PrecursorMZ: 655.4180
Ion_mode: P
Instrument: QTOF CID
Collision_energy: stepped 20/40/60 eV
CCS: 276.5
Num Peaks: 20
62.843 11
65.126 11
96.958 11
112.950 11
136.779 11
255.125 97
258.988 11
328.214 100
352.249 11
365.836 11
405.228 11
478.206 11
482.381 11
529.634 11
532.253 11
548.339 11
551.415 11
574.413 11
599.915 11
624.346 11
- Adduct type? [2M+H]+
- What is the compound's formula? C18H25N5O
- Connectivity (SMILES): CC(C)N(C)C(=O)N1CCC(c2cc(-c3ccncc3)[nH]n2)CC1
